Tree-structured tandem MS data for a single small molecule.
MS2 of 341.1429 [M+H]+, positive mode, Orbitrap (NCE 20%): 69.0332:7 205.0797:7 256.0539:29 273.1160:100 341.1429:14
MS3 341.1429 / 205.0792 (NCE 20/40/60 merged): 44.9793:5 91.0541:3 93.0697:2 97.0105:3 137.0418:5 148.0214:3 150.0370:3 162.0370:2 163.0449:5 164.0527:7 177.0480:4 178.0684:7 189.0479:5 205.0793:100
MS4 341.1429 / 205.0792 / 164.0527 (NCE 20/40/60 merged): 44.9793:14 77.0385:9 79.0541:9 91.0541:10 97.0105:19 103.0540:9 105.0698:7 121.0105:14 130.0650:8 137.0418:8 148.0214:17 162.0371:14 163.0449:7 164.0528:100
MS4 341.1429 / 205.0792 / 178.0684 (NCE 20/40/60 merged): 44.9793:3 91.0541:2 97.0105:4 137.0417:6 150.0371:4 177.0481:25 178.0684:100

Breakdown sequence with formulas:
C18H21N4OS+, minus C7H8N2O gives C11H13N2S+, minus C2H3N gives C9H10NS+
C18H21N4OS+, minus C7H8N2O gives C11H13N2S+, minus CHN gives C10H12NS+
1. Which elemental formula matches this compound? C18H20N4OS
2. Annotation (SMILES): Cc1cc(C)c2nc(N(CCn3cccn3)C(=O)C3CC3)sc2c1
